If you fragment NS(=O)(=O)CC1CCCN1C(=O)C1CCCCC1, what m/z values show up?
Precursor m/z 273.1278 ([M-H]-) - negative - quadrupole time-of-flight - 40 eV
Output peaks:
93.997:100 78.974:49 163.055:44 79.981:36 63.963:11 61.971:3 126.092:3
CCS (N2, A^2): 165.4
